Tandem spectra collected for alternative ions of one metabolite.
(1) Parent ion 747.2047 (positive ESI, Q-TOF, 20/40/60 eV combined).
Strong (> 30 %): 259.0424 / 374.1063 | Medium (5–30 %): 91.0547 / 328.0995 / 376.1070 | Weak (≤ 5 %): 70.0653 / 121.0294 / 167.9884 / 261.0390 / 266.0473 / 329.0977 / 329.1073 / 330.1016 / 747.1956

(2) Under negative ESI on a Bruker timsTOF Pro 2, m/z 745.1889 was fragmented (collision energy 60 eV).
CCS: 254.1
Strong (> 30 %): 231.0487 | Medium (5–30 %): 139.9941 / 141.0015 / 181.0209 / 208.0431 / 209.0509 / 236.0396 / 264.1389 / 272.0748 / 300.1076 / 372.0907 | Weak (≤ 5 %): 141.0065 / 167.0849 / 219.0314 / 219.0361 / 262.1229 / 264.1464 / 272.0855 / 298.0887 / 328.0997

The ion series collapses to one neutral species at 373.0987 from 747.2047 as [2M+H]+; 373.0981 from 745.1889 as [2M-H]-.
{"formula": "C19H19NO5S", "fragments": "from the [2M+H]+ precursor, 374.1063 C19H20NO5S+, 328.0995 C18H18NO3S+, 259.0424 C14H11O3S+, 91.0547 C7H7+, 70.0653 C4H8N+", "smiles": "O=C(O)C1CCCN1C(=O)c1ccc(S(=O)(=O)Cc2ccccc2)cc1", "name": "(2R)-1-(4-phenylmethanesulfonylbenzoyl)pyrrolidine-2-carboxylic acid"}
